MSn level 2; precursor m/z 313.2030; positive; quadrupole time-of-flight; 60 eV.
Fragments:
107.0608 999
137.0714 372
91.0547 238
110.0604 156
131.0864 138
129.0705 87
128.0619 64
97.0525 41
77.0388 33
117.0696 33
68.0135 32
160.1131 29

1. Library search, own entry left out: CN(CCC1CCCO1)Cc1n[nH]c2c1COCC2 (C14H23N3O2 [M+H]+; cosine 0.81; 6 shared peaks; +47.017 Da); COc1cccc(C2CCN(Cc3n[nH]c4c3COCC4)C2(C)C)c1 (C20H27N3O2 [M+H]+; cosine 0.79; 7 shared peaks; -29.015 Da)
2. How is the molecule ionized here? [M+H]+
3. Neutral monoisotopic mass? 312.1950
4. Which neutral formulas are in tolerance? C10H26ClFN8 (+1.4 ppm), C15H25FN4O2 (-1.4 ppm), C18H24N4O (+2.3 ppm), C17H29ClN2O (-3.6 ppm), C17H28O5 (+6.6 ppm); 20 CHNOPSFCl formulas within 10 ppm
5. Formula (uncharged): C18H24N4O
6. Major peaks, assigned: 137.0714 C7H9N2O+; 107.0608 C6H7N2+; 91.0547 C7H7+
7. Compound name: 1-[(3R,4R)-4-phenyl-1-({1H,4H,6H,7H-pyrano[4,3-c]pyrazol-3-yl}methyl)pyrrolidin-3-yl]methanamine
8. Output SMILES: NCC1CN(Cc2n[nH]c3c2COCC3)CC1c1ccccc1
